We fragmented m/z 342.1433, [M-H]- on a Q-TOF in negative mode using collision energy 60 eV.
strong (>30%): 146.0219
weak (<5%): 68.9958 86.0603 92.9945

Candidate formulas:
C16H20F3N3O2 (-0.5 ppm), C9H17F4N9O (+4.0 ppm), C14H25F3NO3P (-5.4 ppm), C15H28Cl2FNO2 (+7.2 ppm), C14H22FN5O2S (+8.0 ppm); 49 CHNOPSFCl formulas within 10 ppm
So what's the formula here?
C16H20F3N3O2
Common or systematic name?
2-methyl-N-{1-[2-(trifluoromethyl)pyridine-3-carbonyl]piperidin-3-yl}propanamide
Write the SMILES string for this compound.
CC(C)C(=O)NC1CCCN(C(=O)c2cccnc2C(F)(F)F)C1
